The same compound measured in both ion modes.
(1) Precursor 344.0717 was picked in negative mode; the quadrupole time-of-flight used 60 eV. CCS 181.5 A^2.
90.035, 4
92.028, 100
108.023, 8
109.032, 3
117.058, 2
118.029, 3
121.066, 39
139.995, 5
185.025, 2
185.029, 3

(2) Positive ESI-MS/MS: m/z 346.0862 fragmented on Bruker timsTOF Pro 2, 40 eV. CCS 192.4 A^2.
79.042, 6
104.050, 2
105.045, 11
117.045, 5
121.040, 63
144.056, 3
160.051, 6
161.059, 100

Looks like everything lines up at 345.0790 from 344.0717 as [M-H]-; 345.0789 from 346.0862 as [M+H]+ neutral.
What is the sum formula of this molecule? C16H15N3O4S. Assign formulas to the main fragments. from the [M-H]- precursor, 185.029 C8H9O3S-, 121.066 C8H9O-. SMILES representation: CCOc1cccc(S(=O)(=O)Nc2cc(-c3cccnc3)on2)c1. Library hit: 3-ethoxy-N-[5-(pyridin-3-yl)-1,2-oxazol-3-yl]benzene-1-sulfonamide.
